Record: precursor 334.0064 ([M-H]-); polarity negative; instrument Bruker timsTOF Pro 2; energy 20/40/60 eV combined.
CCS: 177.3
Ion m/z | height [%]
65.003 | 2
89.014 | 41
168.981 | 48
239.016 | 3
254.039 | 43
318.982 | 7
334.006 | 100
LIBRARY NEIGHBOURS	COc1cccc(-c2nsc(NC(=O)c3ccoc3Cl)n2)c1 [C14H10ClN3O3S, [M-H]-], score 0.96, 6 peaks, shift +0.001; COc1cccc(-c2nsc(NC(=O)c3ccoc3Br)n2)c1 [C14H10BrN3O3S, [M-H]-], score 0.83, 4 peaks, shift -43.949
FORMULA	C14H10ClN3O3S
SMILES	COc1ccc(-c2nsc(NC(=O)c3ccoc3Cl)n2)cc1
